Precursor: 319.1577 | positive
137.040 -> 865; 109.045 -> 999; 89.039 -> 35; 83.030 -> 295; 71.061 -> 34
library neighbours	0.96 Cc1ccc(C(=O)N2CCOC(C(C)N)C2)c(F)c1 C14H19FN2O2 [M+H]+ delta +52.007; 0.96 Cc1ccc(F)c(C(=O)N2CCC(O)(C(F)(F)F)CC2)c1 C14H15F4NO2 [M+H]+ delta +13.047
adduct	[M+H]+
formula	C16H19FN4O2
fragments	137.040 C8H6FO+, 109.045 C7H6F+
smiles	Cc1ccc(F)c(C(=O)N2CCCC2c2nc(N(C)C)no2)c1
name	5-[1-(2-fluoro-5-methylbenzoyl)pyrrolidin-2-yl]-N,N-dimethyl-1,2,4-oxadiazol-3-amine
instrument	Bruker timsTOF Pro 2
collision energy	60 eV
